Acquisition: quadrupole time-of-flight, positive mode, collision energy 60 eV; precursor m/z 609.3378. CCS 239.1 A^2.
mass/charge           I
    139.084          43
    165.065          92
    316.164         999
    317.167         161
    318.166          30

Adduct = [2M+Na]+
Formula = C15H23N3O3
Fragments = 316.164 C15H23N3NaO3+, 139.084 C5H12N2NaO+
Smiles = COCc1ccc(CNC(=O)NCC(C)(C)C(N)=O)cc1
